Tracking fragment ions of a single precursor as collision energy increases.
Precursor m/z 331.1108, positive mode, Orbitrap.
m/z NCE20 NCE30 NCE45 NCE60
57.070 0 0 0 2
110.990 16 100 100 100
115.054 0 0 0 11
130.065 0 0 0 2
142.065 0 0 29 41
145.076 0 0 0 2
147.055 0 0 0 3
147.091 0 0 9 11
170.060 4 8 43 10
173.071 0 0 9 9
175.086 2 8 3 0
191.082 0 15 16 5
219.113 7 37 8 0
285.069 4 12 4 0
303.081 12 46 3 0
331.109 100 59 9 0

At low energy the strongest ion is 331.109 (C17H19N2O3S+), but at high energy 110.990 (C5H3OS+) outgrows it.
Fragmented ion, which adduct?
[M+H]+
Exercise: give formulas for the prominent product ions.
303.081 C15H15N2O3S+, 285.069 C15H13N2O2S+, 219.113 C12H15N2O2+, 191.082 C10H11N2O2+, 170.060 C11H8NO+, 147.091 C9H11N2+, 142.065 C10H8N+, 115.054 C9H7+
State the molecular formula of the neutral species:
C17H18N2O3S
Top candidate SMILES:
CCOC(=O)Nc1ccc2c(c1)CCCN2C(=O)c1cccs1
